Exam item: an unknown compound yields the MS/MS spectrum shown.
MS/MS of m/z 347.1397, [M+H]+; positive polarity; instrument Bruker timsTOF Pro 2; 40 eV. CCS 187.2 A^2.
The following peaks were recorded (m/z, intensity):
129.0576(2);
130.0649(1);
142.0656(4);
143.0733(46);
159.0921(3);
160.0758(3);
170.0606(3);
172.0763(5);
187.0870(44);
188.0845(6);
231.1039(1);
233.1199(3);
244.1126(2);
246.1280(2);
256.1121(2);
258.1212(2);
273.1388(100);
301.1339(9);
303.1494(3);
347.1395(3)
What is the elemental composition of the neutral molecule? C21H18N2O3
Translate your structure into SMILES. c1(C)cc(C(=O)NC2(C(=O)O)Cc3ccccc3C2)c2ccccc2n1
Identity: 2-(2-methylquinoline-4-amido)-2,3-dihydro-1H-indene-2-carboxylic acid
